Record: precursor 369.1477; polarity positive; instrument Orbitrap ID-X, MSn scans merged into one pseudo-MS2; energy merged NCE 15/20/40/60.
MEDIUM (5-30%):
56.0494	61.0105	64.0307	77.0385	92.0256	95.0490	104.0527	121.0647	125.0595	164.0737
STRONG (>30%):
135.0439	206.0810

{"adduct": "[M+H]+", "formula": "C17H24N2O5S", "smiles": "COC(=O)C(CCSC)NC(=O)CCNC(=O)c1cccc(OC)c1", "name": "methyl N-((3-methoxyphenyl)carbonyl)-beta-alanylmethioninate"}
